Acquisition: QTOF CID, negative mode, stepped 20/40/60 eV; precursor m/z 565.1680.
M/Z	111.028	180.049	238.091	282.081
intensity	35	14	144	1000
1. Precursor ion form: [2M-H]-
2. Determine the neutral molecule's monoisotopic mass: 283.0878
3. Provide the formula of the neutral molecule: C13H17NO4S
4. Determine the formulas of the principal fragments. 282.081 C13H16NO4S-, 238.091 C12H16NO2S-, 111.028 C6H7S-
5. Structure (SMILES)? Cc1cc(C(=O)N2CCOCC2CC(=O)O)c(C)s1
